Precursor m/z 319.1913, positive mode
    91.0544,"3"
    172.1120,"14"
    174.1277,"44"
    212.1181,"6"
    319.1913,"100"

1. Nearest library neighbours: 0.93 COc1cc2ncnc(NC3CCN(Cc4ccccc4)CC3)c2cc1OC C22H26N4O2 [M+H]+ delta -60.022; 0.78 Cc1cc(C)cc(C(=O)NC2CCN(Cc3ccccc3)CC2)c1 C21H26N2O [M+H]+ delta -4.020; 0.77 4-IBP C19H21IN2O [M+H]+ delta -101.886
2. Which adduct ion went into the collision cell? [M+H]+
3. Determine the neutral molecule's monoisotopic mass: 318.1844
4. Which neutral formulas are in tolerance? C10H20F2N10 (-0.1 ppm), C20H22N4 (-1.3 ppm), C19H26O4 (+2.9 ppm), C17H23FN4O (-4.9 ppm); 10 CHNOPSFCl formulas within 5 ppm
5. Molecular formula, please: C20H22N4
6. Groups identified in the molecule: tertiary amine; benzene ring; piperidine; pyrimidine
7. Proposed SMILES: c1ccc(CN2CCC(Nc3ncnc4ccccc34)CC2)cc1
8. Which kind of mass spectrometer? Orbitrap ID-X
9. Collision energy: NCE 20%
